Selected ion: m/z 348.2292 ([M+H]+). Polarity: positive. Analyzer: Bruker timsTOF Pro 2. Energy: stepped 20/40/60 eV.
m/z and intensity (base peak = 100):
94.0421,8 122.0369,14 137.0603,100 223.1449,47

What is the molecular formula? C19H29N3O3. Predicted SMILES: COc1ccc(CN2CCN(C(=O)NC3CCCCC3)CC2)cc1O.
